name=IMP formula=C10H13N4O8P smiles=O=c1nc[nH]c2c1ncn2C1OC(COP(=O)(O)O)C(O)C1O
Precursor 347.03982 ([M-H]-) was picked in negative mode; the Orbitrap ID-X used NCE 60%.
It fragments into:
mz:78.95836, I:100, id:O3P-; mz:92.02472, I:11; mz:96.96893, I:24, id:H2O4P-; mz:135.03037, I:23
mz:267.05841, I:6; mz:331.02056, I:45, id:C10H10N3O8P-
